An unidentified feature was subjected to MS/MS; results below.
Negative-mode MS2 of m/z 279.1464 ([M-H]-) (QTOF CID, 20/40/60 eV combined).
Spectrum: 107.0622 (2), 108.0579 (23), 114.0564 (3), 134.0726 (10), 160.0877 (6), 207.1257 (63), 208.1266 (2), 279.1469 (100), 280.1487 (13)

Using [M-H]-, the arithmetic 279.1464 + 1.0073 gives 280.1537 Da for M.
Elemental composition C13H20N4O3 (+0.5 ppm, RDBE 6), picked from 12 formulas within 10 ppm.
Product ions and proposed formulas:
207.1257 C10H15N4O-, loss of C3H4O2
160.0877 C9H10N3-, loss of C4H9NO3
134.0726 C7H8N3-, loss of C6H11NO3
108.0579 C5H6N3-, loss of C8H13NO3
All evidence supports C13H20N4O3 with the connectivity COCC(=O)NC1CCOCC1Nc1ccnc(C)n1.
Stereo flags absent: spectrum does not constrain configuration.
